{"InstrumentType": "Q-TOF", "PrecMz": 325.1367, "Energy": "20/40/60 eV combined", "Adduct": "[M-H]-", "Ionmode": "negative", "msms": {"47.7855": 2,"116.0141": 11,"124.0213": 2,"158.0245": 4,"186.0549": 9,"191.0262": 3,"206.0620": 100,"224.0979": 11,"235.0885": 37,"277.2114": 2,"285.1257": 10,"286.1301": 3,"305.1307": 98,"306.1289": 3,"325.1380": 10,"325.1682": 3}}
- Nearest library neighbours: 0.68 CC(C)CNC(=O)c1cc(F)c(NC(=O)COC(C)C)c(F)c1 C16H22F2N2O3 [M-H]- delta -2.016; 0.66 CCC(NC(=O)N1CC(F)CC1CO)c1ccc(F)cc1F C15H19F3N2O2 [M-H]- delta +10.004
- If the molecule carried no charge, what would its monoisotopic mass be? 326.1442
- Which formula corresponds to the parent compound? C16H20F2N2O3
- Functional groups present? amide, benzene ring, aryl fluoride
- Structure, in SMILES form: CC(C)CNC(=O)c1cc(F)c(NC(=O)C2CCCO2)c(F)c1
